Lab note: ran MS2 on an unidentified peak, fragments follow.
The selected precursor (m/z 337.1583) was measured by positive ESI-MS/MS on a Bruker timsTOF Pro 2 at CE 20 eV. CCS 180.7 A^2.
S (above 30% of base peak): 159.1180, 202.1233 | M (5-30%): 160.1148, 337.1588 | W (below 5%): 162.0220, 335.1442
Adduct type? [M+H]+
From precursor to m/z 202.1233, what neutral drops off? C4H9NO2S
Molecular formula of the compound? C17H24N2O3S
Please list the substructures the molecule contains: sulfone, urea, benzene ring
Structural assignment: CC(C)c1cccc2c1CCN(C(=O)N1CCS(=O)(=O)CC1)C2
